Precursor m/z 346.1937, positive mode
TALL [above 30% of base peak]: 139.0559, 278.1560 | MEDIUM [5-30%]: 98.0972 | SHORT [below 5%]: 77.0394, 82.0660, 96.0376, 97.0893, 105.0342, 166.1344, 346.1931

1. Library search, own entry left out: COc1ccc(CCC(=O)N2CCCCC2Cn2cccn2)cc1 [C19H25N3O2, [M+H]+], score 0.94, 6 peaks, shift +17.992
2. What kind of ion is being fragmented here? [M+H]+
3. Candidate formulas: C14H27F4N3S (+0.7 ppm), C19H24FN3O2 (+3.4 ppm), C16H28ClF4N (+5.2 ppm); 38 CHNOPSFCl formulas within 10 ppm
4. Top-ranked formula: C19H24FN3O2
5. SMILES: COc1ccc(CCC(=O)N2CCCCC2Cn2cccn2)cc1F
6. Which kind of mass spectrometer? Bruker timsTOF Pro 2
7. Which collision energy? 20/40/60 eV combined
8. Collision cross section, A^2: 175.2
